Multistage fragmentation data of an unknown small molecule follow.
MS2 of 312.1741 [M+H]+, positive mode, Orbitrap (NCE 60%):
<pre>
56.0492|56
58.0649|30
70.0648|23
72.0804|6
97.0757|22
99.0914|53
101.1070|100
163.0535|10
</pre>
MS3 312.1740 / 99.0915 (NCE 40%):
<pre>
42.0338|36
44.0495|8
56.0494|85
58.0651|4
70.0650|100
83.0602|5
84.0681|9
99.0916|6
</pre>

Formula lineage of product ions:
C15H26N3O2S+, minus C10H15NO2S gives C5H11N2+
Chemical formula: C15H25N3O2S. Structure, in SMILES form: CCC(CNS(=O)(=O)N1CCN(C)CC1)c1ccccc1.
